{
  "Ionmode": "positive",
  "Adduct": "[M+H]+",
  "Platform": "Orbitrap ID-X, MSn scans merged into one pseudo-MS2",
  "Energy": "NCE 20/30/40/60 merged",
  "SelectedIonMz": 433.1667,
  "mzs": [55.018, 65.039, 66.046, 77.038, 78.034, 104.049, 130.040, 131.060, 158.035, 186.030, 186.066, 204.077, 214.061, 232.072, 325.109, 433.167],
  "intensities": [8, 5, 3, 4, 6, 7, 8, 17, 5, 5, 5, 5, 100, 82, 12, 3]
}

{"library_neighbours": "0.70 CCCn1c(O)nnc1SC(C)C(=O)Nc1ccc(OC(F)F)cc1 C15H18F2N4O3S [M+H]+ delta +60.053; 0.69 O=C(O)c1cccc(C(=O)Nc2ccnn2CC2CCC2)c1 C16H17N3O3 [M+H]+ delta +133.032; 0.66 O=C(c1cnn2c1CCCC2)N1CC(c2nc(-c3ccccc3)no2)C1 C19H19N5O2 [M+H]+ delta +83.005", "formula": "C24H21FN4O3", "fragments": "325.109 C17H14FN4O2+; 214.061 C11H8N3O2+; 55.018 C3H3O+", "groups": "amide, ketone, methoxy, benzene ring, pyrazole, aryl fluoride", "name": "N-(4-FLUOROPHENYL)-9-(4-METHOXYPHENYL)-8-OXO-4H,5H,6H,7H,8H,9H-PYRAZOLO[3,2-B]QUINAZOLINE-3-CARBOXAMIDE", "smiles": "COc1ccc(C2C3=C(CCCC3=O)Nc3c(C(=O)Nc4ccc(F)cc4)cnn32)cc1"}
